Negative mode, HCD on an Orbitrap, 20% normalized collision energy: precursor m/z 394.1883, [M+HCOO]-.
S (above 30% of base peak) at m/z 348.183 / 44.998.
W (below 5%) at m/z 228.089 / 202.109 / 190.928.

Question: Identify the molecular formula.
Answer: C20H23N5O
Question: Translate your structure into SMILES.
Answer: CCC(C(=O)NCCNc1ccc(-n2cccc2)nn1)c1ccccc1
